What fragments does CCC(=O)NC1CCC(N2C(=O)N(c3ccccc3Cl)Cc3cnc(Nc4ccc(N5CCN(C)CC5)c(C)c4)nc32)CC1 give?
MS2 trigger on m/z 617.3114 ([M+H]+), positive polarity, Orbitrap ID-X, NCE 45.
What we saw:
strong (>30%): 74.060 [C3H8NO+] 99.092 [C5H11N2+] 154.123 [C9H16NO+] 252.125 [C14H14N5+] 311.199 464.198 [C24H27ClN7O+]
medium (5-30%): 56.049 [C3H6N+] 58.065 [C3H8N+] 70.065 [C4H8N+] 72.081 [C4H10N+] 81.070 [C6H9+] 98.096 [C6H12N+] 254.141 [C14H16N5+] 379.109 [C19H16ClN6O+]
